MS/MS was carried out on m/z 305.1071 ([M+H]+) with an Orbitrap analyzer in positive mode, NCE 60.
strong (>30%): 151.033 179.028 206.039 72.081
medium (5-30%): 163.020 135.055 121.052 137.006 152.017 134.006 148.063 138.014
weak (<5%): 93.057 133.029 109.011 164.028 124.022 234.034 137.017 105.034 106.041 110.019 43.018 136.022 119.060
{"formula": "C14H16N4O2S", "smiles": "Cc1ccc(C(c2sc3ncnn3c2O)N2CCCC2)o1"}
